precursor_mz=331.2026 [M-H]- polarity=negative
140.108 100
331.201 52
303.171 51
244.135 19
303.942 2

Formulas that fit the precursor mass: C19H28N2O3 (-0.4 ppm), C12H28N8OS (-2.4 ppm), C17H33O4P (-5.3 ppm), C15H24N8O (+7.7 ppm), C17H25FN6 (-7.8 ppm); 17 CHNOPSFCl formulas within 10 ppm
Suggest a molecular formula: C19H28N2O3
Any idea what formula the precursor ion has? C19H27N2O3-
Name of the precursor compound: N-cyclohexyl-3-acetamido-3-(2-ethoxyphenyl)propanamide
Any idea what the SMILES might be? CCOc1ccccc1C(CC(=O)NC1CCCCC1)NC(C)=O
MS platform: Bruker timsTOF Pro 2
Energy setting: 20 eV
CCS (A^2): 185.1
